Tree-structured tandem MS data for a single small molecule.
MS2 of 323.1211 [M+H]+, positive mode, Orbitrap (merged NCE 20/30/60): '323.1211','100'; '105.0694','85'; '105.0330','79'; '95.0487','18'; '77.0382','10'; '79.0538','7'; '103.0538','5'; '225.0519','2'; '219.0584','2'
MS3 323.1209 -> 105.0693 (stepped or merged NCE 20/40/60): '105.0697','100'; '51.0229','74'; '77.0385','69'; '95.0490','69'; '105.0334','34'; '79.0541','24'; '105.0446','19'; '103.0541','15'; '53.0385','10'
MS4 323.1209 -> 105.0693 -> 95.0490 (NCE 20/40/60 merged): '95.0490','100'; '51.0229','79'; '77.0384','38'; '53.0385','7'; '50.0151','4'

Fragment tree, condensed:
C19H19N2OS+ -(C11H10N2OS)-> C8H9+
FORMULA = C19H18N2OS
SMILES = Cc1csc(=NC(=O)c2ccccc2)n1CCc1ccccc1
